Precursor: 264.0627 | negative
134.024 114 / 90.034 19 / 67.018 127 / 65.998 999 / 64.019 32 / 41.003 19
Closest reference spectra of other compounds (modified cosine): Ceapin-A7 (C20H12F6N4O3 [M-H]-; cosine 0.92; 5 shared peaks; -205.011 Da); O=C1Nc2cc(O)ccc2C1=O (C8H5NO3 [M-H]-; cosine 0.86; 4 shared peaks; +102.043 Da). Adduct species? [M-H]-. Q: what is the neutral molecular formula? C11H11N3O5. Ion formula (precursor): C11H10N3O5-. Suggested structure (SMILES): NC(=O)C(O)CNC(=O)c1cc(-c2ccco2)on1. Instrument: Orbitrap ID-X. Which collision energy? NCE 60.
